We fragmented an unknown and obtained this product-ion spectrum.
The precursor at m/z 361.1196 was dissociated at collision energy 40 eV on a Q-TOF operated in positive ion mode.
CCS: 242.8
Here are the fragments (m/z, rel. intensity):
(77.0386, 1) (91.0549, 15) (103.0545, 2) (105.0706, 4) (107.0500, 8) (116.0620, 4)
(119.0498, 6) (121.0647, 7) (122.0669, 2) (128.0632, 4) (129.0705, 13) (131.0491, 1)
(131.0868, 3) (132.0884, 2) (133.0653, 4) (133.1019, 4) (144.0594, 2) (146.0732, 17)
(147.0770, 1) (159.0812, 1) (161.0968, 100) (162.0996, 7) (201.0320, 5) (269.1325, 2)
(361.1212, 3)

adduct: [M+Na]+
formula: C16H22N2O4S
smiles: COc1ccc(C(NC(=O)CN2CCCS2(=O)=O)C2CC2)cc1
